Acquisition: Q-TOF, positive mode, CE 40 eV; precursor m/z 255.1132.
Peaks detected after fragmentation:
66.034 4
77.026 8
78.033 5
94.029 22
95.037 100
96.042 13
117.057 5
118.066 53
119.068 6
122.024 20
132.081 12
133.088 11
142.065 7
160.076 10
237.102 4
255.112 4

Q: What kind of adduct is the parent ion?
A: [M+H]+
Q: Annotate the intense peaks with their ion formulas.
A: 118.066 C8H8N+, 95.037 C5H5NO+, 94.029 C5H4NO+
Q: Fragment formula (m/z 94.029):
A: C5H4NO+
Q: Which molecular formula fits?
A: C15H14N2O2
Q: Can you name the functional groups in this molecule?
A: amide, benzene ring, pyridine
Q: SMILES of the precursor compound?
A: CC1CN(C(=O)c2cc[nH]c(=O)c2)c2ccccc21
